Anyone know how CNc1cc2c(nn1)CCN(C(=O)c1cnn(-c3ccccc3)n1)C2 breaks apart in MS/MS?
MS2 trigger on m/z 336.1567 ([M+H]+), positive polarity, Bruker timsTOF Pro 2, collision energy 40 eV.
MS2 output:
peakList = [
    (336.157, 45, "C17H18N7O+"),
    (218.105, 11),
    (191.093, 14, "C9H11N4O+"),
    (185.083, 3, "C10H9N4+"),
    (172.051, 100, "C9H6N3O+"),
    (166.099, 3),
    (164.106, 51),
    (163.099, 27, "C8H11N4+"),
    (149.083, 12, "C7H9N4+"),
    (148.088, 21, "C8H10N3+"),
    (137.095, 3),
    (136.087, 5, "C7H10N3+"),
    (120.082, 3),
    (117.045, 5, "C7H5N2+"),
    (116.050, 3),
    (107.061, 4, "C6H7N2+")
]
Ion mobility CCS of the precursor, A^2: 187.7
